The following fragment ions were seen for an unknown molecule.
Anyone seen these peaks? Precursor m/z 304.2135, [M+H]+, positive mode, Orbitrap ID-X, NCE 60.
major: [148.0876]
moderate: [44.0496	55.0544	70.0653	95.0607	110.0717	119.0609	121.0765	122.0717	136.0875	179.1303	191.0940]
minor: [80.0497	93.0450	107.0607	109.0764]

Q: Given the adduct [M+H]+, what is the neutral mass? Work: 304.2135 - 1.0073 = 303.2062 Da.
Only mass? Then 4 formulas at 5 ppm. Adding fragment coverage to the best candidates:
C16H25N5O +1.0 ppm, 100%
C13H26FN5O2 -2.7 ppm, 22%
C14H30N3O2P -4.4 ppm, 22%
Assigned: C16H25N5O; ppm error +1.0; rings + double bonds 7.
Product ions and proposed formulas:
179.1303 C9H15N4+, loss of C7H11NO
148.0876 C8H10N3+, loss of C8H16N2O
136.0875 C7H10N3+, loss of C9H16N2O
110.0717 C5H8N3+, loss of C11H18N2O
70.0653 C4H8N+, loss of C12H18N4O
Which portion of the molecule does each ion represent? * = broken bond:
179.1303 *N(C)C1CN(c2ccc(C)nn2)C1
148.0876 *C1CN(c2ccc(C)nn2)C1
136.0875 *CN(C*)c1ccc(C)nn1
110.0717 *N(*)c1ccc(C)nn1
Result: 1-cyclohexyl-3-methyl-3-[1-(6-methylpyridazin-3-yl)azetidin-3-yl]urea | C16H25N5O | C1(NC(=O)N(C)C2CN(c3ccc(C)nn3)C2)CCCCC1
